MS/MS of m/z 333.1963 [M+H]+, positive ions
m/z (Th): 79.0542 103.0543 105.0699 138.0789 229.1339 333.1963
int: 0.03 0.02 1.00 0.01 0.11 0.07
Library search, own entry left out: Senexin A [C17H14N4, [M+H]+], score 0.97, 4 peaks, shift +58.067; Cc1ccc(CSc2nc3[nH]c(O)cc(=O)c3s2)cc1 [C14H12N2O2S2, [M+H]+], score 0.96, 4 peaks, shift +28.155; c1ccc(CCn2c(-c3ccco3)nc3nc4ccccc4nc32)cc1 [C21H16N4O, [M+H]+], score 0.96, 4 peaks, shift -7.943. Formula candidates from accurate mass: C22H24N2O (+0.5 ppm), C14H25F5N2O (+1.0 ppm), C12H22F2N8O (+1.7 ppm), C9H23F3N8O2 (-1.8 ppm), C17H24F4N2 (+4.4 ppm); 12 CHNOPSFCl formulas within 5 ppm. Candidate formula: C22H24N2O. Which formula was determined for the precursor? C22H25N2O+. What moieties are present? benzene ring; pyridine. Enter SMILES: Cc1cc(NCCc2ccccc2)cc(=O)n1CCc1ccccc1. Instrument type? Orbitrap ID-X. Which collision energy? NCE 45%.
